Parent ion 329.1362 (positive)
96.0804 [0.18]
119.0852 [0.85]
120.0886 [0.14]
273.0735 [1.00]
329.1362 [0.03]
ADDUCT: [M+H]+
FORMULA: C15H16N6O3
SMILES: CC(C)(C)OC(=O)c1ccc(-n2[nH]cc(-n3ccnn3)c2=O)nc1
NAME: IOX4
INSTRUMENT: Orbitrap ID-X
COLLISION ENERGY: NCE 20%
